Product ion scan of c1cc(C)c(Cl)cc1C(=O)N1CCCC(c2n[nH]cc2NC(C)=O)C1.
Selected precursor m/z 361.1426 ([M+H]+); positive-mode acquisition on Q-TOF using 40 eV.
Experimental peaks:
(125.0156, 17) [C7H6Cl+]
(148.0873, 2) [C8H10N3+]
(153.0107, 100) [C8H6ClO+]
(162.1019, 3) [C9H12N3+]
(165.1145, 2)
(174.1034, 5) [C10H12N3+]
(191.1296, 6) [C10H15N4+]
(301.1207, 4) [C16H18ClN4+]
(319.1311, 7) [C16H20ClN4O+]
